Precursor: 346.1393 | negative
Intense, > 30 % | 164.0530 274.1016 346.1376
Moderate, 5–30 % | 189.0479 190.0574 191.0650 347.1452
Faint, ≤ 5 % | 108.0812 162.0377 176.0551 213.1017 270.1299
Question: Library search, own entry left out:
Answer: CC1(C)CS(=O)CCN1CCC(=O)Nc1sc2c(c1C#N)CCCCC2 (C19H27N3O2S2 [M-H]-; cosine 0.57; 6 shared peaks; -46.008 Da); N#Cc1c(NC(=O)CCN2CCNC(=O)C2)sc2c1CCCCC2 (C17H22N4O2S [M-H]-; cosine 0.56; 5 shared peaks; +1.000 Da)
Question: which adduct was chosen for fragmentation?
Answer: [M-H]-
Question: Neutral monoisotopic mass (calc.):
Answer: 347.1468
Question: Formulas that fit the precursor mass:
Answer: C18H22FN3OS (-0.5 ppm), C23H19F2N (-5.7 ppm), C8H17F4N9O2 (+7.0 ppm), C12H21N5O7 (+7.1 ppm), C10H18F5N7O (-7.8 ppm); 62 CHNOPSFCl formulas within 10 ppm
Question: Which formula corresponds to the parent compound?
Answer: C18H22FN3OS
Question: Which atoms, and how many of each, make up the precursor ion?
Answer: C18H21FN3OS-
Question: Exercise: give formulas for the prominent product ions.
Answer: 274.1016 C14H16N3OS-, 191.0650 C10H11N2S-, 190.0574 C10H10N2S-, 164.0530 C9H10NS-
Question: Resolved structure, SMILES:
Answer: N#Cc1c(NC(=O)CCN2CCC=C(F)C2)sc2c1CCCCC2
Question: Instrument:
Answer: Bruker timsTOF Pro 2
Question: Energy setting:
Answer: 40 eV
Question: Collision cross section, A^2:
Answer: 189.3
